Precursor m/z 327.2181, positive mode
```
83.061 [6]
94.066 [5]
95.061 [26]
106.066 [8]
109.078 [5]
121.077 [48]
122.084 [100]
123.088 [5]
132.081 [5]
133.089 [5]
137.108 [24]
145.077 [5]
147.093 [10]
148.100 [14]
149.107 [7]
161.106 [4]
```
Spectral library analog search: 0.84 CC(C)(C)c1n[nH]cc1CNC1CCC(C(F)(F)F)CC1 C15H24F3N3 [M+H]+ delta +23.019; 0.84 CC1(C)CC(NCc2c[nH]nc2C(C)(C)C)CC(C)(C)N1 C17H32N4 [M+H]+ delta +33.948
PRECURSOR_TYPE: [M+H]+
Which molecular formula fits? C19H26N4O
State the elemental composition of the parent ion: C19H27N4O+
Fragment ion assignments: 148.100 C9H12N2+; 147.093 C9H11N2+; 137.108 C8H13N2+; 122.084 C7H10N2+; 121.077 C7H9N2+
Structure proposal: CC(=O)N1CCCc2cc(NCc3c[nH]nc3C(C)(C)C)ccc21
Instrument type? Bruker timsTOF Pro 2
Which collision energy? 60 eV
CCS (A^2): 192.0
